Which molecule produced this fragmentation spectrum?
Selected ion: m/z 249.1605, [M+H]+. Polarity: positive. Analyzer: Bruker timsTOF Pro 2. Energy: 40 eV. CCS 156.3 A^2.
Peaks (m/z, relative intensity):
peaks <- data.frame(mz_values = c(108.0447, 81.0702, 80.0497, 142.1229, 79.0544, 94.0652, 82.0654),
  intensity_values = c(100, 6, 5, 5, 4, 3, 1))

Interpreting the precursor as [M+H]+ gives M = 249.1605 - 1.0073, i.e. 248.1532 Da.
Elemental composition C14H20N2O2 (+3.0 ppm, RDBE 6), picked from 7 formulas within 10 ppm.
Assign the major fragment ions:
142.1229 C8H16NO+, loss of C6H5NO
108.0447 C6H6NO+, loss of C8H15NO
81.0702 C6H9+, loss of C8H12N2O2
80.0497 C5H6N+, loss of C9H15NO2
79.0544 C6H7+, loss of C8H14N2O2
Cleavage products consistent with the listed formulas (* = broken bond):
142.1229 *N1CCOC2(CCCC2)C1
108.0447 *C(=O)c1cc[nH]c1C
81.0702 *CC1(*)CCCC1
80.0497 *c1cc[nH]c1C
The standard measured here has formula C14H20N2O2 and structure Cc1[nH]ccc1C(=O)N1CCOC2(CCCC2)C1.
